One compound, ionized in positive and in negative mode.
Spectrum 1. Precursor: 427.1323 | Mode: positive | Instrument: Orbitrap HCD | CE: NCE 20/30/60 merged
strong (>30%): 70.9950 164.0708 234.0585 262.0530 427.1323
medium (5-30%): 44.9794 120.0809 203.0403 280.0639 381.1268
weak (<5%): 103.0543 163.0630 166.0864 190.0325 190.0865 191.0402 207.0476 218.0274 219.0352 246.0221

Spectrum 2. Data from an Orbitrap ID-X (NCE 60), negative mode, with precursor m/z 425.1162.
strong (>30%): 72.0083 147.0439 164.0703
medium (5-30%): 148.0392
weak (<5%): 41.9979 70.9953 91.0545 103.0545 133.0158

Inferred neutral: 426.1250 from 427.1323 as [M+H]+; 426.1235 from 425.1162 as [M-H]-
1. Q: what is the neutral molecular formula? C22H22N2O5S
2. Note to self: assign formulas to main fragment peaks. from the [M-H]- precursor, 164.0703 C9H10NO2-; 147.0439 C9H7O2-; 91.0545 C7H7-; 72.0083 C2H2NO2-
3. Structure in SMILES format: COc1cccc(-c2nc(CC(=O)NC(Cc3ccccc3)C(=O)O)cs2)c1OC
